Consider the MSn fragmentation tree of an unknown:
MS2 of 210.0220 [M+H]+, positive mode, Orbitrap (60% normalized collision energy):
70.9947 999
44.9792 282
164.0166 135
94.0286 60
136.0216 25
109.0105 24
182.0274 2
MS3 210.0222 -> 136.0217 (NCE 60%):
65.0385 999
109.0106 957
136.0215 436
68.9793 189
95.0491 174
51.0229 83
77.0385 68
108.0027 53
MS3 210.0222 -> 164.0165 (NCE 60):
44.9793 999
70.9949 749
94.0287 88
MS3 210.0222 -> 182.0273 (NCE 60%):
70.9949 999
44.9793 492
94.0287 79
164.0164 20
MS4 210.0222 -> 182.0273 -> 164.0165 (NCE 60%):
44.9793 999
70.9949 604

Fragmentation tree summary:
C9H8NO3S+ -(C2H2O3)-> C7H6NS+
C9H8NO3S+ -(CH2O2)-> C8H6NOS+
C9H8NO3S+ -(CO)-> C8H8NO2S+ -(H2O)-> C8H6NOS+
{"formula": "C9H7NO3S", "smiles": "O=C(O)Cc1csc(-c2ccco2)n1"}
